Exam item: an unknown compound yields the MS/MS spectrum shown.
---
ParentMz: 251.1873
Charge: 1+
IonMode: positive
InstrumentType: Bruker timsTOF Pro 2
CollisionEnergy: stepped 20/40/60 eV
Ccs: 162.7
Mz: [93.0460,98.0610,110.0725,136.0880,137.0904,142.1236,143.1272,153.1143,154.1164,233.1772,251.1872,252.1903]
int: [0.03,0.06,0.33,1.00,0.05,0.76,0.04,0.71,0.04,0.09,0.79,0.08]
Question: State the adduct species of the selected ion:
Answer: [M+H]+
Question: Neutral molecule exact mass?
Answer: 250.1794
Question: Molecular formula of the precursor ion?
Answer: C13H23N4O+
Question: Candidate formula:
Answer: C13H22N4O
Question: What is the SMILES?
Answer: CCC(CC)C(=O)NCCNc1ccc(C)nn1
Question: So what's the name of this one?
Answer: 2-ethyl-N-{2-[(6-methylpyridazin-3-yl)amino]ethyl}butanamide
